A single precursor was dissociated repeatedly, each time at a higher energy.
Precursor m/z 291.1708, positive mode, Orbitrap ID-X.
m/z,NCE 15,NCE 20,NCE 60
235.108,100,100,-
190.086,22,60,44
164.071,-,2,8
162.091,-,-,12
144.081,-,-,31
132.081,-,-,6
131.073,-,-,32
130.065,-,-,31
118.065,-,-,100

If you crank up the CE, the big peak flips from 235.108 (C12H15N2O3+) to 118.065 (C8H8N+).
adduct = [M+H]+
fragments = 235.108 C12H15N2O3+, 190.086 C11H12NO2+, 162.091 C10H12NO+, 144.081 C10H10N+, 131.073 C9H9N+, 130.065 C9H8N+, 118.065 C8H8N+
formula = C16H22N2O3
smiles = CC(C)(C)OC(=O)CN1C(=O)C(N)CCc2ccccc21
